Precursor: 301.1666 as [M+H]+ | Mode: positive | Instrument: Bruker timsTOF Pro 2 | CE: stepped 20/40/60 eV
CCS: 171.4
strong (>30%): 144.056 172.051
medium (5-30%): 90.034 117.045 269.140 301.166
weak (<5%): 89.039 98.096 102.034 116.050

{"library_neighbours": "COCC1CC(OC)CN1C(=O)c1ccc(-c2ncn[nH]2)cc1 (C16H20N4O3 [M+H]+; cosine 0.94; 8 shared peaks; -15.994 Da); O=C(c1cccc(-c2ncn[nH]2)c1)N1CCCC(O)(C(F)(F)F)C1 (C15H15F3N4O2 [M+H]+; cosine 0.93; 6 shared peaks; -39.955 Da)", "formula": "C16H20N4O2", "rdbe": "9", "groups": "amide, methoxy, benzene ring, piperidine", "smiles": "c1cc(C(=O)N2CCC(C)C(OC)C2)cc(-c2ncn[nH]2)c1"}
